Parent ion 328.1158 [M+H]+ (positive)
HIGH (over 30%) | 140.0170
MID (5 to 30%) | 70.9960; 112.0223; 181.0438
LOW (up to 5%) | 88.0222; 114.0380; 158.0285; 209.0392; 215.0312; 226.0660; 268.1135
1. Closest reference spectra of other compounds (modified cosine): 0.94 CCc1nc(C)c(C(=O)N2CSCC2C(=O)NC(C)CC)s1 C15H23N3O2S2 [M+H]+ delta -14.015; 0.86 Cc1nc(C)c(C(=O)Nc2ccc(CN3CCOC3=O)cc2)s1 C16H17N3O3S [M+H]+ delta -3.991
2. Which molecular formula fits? C14H21N3O2S2
3. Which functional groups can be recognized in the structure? amide, thioether, thiazole
4. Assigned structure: Cc1nc(C)c(C(=O)N2CSCC2C(=O)NC(C)(C)C)s1
5. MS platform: Bruker timsTOF Pro 2
6. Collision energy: 40 eV
7. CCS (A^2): 177.8
